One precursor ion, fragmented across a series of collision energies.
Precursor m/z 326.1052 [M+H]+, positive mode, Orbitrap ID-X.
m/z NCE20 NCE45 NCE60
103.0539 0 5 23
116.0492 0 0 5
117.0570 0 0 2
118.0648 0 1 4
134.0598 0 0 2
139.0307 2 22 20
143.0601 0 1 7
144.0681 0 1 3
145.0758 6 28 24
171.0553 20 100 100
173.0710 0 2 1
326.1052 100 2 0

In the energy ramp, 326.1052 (C18H17ClN3O+) starts as the base peak and 171.0553 (C10H7N2O+) ends as it.
Question: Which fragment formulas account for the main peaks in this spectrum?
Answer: 171.0553 C10H7N2O+, 145.0758 C9H9N2+, 139.0307 C8H8Cl+, 103.0539 C8H7+
Question: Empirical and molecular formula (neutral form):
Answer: C18H16ClN3O
Question: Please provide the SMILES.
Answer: O=C(NCCc1ccc(Cl)cc1)c1cccn1-c1cccnc1
Question: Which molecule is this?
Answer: N-[2-(4-CHLOROPHENYL)ETHYL]-1-(PYRIDIN-3-YL)-1H-PYRROLE-2-CARBOXAMIDE
